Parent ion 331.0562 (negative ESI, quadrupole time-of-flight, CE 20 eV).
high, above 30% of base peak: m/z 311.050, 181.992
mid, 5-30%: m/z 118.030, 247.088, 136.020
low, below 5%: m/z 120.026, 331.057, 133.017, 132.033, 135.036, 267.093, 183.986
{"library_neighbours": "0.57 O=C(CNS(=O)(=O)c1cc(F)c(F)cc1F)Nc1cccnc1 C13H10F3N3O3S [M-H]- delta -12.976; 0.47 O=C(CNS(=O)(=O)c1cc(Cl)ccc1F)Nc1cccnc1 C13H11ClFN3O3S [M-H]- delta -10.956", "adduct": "[M-H]-", "formula": "C16H13FN2O3S", "fragments": "311.050 C16H11N2O3S-; 120.026 C7H3FN-", "groups": "alcohol, nitrile, sulfonamide, benzene ring, aryl fluoride", "smiles": "N#Cc1ccc(S(=O)(=O)NC2c3ccccc3CC2O)c(F)c1", "name": "4-cyano-2-fluoro-N-(2-hydroxy-2,3-dihydro-1H-inden-1-yl)benzene-1-sulfonamide"}
